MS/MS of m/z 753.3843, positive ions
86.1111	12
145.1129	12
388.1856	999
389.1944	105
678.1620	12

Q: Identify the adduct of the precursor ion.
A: [2M+Na]+
Q: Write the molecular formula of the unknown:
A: C19H23N7O
Q: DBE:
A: 12
Q: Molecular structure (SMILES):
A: CN(C)C(=O)c1nc(C)c(C)c(N2CCC(Nc3ccc(C#N)cn3)C2)n1
Q: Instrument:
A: Bruker timsTOF Pro 2
Q: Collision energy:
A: 40 eV
Q: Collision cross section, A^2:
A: 265.7
